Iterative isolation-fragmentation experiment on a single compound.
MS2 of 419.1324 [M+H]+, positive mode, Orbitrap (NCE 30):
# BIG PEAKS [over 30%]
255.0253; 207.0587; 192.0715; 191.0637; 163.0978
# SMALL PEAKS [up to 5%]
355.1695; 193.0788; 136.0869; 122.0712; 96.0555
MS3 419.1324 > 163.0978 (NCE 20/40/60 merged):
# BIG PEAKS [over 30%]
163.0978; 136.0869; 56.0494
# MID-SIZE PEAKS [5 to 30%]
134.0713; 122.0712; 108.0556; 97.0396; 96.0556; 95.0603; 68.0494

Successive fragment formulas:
C18H23N6O2S2+ -(C10H12N2O2S2)-> C8H11N4+
1. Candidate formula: C18H22N6O2S2
2. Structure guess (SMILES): Cc1csc(-c2cc(S(=O)(=O)N3CCN(c4ncccn4)CC3)c(C)n2C)n1
3. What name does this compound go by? 2-(4-{[1,2-dimethyl-5-(4-methyl-1,3-thiazol-2-yl)-1H-pyrrol-3-yl]sulfonyl}piperazin-1-yl)pyrimidine
